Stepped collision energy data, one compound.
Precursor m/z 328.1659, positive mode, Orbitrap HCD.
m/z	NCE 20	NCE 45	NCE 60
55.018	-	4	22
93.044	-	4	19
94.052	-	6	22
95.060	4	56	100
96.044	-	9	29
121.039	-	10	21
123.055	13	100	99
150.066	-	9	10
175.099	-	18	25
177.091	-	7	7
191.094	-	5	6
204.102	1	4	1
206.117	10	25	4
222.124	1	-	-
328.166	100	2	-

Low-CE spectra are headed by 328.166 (C18H22N3O3+); high-CE spectra are headed by 95.060 (C5H7N2+).
ADDUCT: [M+H]+
FORMULA: C18H21N3O3
SMILES: COc1cc2c(cc1OC)CCN(C(=O)c1ccnnc1C)CC2
